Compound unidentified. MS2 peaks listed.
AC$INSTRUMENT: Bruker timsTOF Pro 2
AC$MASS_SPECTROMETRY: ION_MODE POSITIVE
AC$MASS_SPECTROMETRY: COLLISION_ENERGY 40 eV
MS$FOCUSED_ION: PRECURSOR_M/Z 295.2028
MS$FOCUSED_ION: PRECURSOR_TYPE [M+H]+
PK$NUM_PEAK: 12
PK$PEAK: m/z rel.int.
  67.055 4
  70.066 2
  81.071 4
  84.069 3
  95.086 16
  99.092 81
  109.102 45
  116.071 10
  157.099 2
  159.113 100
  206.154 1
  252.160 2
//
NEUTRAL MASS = 294.1943
PRECURSOR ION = C16H27N2O3+
FORMULA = C16H26N2O3
RDBE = 5
SMILES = COC(=O)CN1CCN(C(=O)CC2CC3CCC2C3)CC1
NAME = methyl 2-[4-(2-{bicyclo[2.2.1]heptan-2-yl}acetyl)piperazin-1-yl]acetate
